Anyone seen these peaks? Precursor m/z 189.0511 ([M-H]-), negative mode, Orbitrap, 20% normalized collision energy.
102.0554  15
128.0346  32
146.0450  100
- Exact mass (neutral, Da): 190.0590
- Possible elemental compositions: C9H15ClS (+0.4 ppm), C6H10N2O5 (-3.1 ppm), C7H11FN2OS (+4.0 ppm)
- Formula: C6H10N2O5
- Mass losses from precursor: CHNO (isocyanic acid) to 146.0450
- Chemical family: Carboxylic acids and derivatives / Amino acids, peptides, and analogues
- Known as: Carglumic acid
- SMILES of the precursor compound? O=C(O)C(CCC(=O)O)NC(N)=O
- Natural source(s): Homo sapiens, Caenorhabditis elegans
